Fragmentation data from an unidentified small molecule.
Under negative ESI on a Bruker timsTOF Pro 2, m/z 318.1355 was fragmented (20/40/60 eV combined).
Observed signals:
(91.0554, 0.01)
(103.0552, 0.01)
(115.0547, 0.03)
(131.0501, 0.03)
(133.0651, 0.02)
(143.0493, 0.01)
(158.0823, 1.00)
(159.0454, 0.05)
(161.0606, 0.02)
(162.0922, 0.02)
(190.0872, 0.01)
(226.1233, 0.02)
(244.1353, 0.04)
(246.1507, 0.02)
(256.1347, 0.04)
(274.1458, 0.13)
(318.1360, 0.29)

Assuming [M-H]-, subtracting the adduct gives 318.1355 + 1.0073 = 319.1428 Da for the neutral.
Against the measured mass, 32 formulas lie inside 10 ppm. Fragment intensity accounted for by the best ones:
C10H21N7O3S +0.4 ppm, 96%
C14H22FNO6 -1.1 ppm, 89%
C8H23FN5O5P +2.2 ppm, 98%
C17H21NO5 +2.5 ppm, 100%
C12H22ClN5O3 +5.2 ppm, 89%
Since C17H21NO5 explains more fragment intensity than any rival, it was chosen (+2.5 ppm, RDBE 8).
Fragments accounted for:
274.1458 C16H20NO3-, loss of carbon dioxide (CO2)
256.1347 C16H18NO2-, loss of CH2O3
244.1353 C15H18NO2-, loss of C2H2O3
159.0454 C10H7O2-, loss of C7H13NO3
158.0823 C7H12NO3-, loss of C10H8O2
Correct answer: O=C(O)CN(C(=O)CC1OCc2ccccc21)C1CCOCC1 with formula C17H21NO5
